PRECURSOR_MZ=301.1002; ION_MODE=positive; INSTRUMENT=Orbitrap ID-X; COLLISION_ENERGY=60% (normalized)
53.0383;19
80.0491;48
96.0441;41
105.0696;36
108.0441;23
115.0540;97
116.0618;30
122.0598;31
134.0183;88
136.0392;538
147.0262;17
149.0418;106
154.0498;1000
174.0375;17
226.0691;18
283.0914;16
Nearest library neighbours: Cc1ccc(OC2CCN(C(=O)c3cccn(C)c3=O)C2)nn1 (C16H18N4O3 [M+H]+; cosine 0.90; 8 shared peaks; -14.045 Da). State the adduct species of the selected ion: [M+H-H2O]+. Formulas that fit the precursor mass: C16H18N2O3S (-1.0 ppm), C11H19ClN6OS (+1.7 ppm), C12H21ClF2O5 (-3.4 ppm); 34 CHNOPSFCl formulas within 5 ppm. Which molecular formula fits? C16H18N2O3S. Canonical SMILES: Cn1cccc(C(=O)NCC2(O)CCCc3sccc32)c1=O.
